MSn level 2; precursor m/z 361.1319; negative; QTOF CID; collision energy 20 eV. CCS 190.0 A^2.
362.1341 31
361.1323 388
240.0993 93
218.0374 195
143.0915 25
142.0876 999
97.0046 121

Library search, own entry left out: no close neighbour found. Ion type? [M-H]-. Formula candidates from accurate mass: C17H19FN4O4 (+0.4 ppm), C19H23ClN2O3 (-1.5 ppm), C13H18N10OS (+1.7 ppm), C17H22N4O3S (-5.8 ppm), C10H28ClN6O2PS (-8.0 ppm); 94 CHNOPSFCl formulas within 10 ppm. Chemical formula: C17H19FN4O4. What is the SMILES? O=C(O)CC1CCCN(C(=O)NCc2nc(-c3cccc(F)c3)no2)C1. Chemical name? 2-[1-({[3-(3-fluorophenyl)-1,2,4-oxadiazol-5-yl]methyl}carbamoyl)piperidin-3-yl]acetic acid.
